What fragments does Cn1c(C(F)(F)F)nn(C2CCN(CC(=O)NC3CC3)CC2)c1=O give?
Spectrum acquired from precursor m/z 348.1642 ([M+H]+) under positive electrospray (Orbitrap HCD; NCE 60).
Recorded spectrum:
over 30% | 220.0697 [C8H9F3N3O+]
5 to 30% | 44.0496 [C2H6N+], 68.0495 [C4H6N+], 96.0808 [C6H10N+], 168.0383 [C4H5F3N3O+], 206.0541 [C7H7F3N3O+], 263.1121 [C10H14F3N4O+]
up to 5% | 234.0855 [C9H11F3N3O+]
